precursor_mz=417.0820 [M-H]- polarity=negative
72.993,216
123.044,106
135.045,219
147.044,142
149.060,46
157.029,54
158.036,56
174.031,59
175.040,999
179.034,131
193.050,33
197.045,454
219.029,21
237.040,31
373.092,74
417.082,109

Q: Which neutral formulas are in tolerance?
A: C20H18O10 (-1.7 ppm), C16H29Cl2O4PS (-2.0 ppm), C19H17Cl2FN6 (+4.1 ppm); 132 CHNOPSFCl formulas within 5 ppm
Q: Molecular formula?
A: C20H18O10
Q: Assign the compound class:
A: Phenylpropanoids and polyketides > Cinnamic acids and derivatives
Q: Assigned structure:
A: O=C(O)Cc1c(C=CC(=O)OC(Cc2ccc(O)c(O)c2)C(=O)O)ccc(O)c1O
Q: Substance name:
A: Salvianolic acid D
Q: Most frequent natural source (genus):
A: Salvia
Q: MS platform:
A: Orbitrap ID-X
Q: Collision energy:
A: stepped or merged NCE 20/30/60
